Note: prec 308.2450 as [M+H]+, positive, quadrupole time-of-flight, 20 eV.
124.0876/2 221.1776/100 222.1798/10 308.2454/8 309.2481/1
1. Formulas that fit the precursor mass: C16H29N5O (+1.7 ppm), C14H34N3O2P (-3.7 ppm), C15H33NO5 (+6.0 ppm), C13H33N5OS (-9.3 ppm); 6 CHNOPSFCl formulas within 10 ppm
2. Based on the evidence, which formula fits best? C16H29N5O
3. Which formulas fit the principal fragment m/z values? 221.1776 C12H21N4+
4. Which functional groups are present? tertiary amine, morpholine
5. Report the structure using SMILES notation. c1(CN2CCCC(N3CCOCC3)CC2)nn(CC)nc1C
